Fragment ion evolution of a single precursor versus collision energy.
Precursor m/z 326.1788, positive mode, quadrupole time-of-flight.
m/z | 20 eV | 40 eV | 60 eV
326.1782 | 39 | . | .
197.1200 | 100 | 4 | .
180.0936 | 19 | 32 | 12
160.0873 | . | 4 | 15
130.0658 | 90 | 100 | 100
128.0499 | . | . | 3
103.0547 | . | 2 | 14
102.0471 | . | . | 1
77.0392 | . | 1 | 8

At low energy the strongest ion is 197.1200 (C9H14FN4+), but at high energy 130.0658 (C9H8N+) outgrows it.
Adduct: [M+H]+
Fragments: 197.1200 C9H14FN4+; 180.0936 C9H11FN3+; 160.0873 C9H10N3+; 130.0658 C9H8N+
Formula: C18H20FN5
Smiles: FC1CC(CNCc2cccc3[nH]ccc23)N(c2cccnn2)C1
